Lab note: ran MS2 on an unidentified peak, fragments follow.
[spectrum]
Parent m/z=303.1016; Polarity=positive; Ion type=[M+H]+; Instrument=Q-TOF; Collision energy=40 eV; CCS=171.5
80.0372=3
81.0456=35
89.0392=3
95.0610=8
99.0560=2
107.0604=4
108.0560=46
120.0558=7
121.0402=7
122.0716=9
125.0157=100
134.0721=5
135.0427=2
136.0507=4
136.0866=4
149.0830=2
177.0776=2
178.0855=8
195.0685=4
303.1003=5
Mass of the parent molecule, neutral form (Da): 302.0934
Looking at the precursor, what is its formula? C15H16ClN4O+
Which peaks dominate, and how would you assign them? 178.0855 C8H10N4O+, 125.0157 C7H6Cl+, 122.0716 C6H8N3+, 121.0402 C6H5N2O+, 120.0558 C6H6N3+, 108.0560 C5H6N3+, 95.0610 C5H7N2+, 81.0456 C4H5N2+
Identify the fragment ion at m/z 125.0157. C7H6Cl+
Precursor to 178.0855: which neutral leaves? C7H6Cl
Are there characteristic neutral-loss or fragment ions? 125.0157 = chlorobenzyl
Write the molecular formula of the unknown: C15H15ClN4O
What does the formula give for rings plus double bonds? 10
Which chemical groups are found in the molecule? lactam, aniline nitrogen, benzene ring, piperazine, aryl chloride
Give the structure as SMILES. O=C1CN(c2cnccn2)CCN1Cc1ccc(Cl)cc1
Name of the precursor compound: 1-[(4-chlorophenyl)methyl]-4-(pyrazin-2-yl)piperazin-2-one
